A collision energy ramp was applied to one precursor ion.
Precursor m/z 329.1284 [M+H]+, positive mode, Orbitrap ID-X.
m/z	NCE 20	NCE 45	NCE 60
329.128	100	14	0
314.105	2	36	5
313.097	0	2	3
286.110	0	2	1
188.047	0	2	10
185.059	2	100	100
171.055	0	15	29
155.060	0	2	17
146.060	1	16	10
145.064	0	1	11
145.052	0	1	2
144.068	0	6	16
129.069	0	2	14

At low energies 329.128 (C21H17N2O2+) dominates the spectrum; 185.059 (C12H9O2+) does so at high energies.
Write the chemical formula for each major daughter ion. 314.105 C20H14N2O2+; 185.059 C12H9O2+; 171.055 C10H7N2O+; 155.060 C10H7N2+; 145.064 C10H9O+; 144.068 C9H8N2+; 129.069 C10H9+
Give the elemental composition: C21H16N2O2
2D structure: COc1cc2ccccc2cc1C(=O)Nc1cccc2ncccc12
Assigned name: 3-methoxy-N-(5-quinolinyl)-2-naphthamide
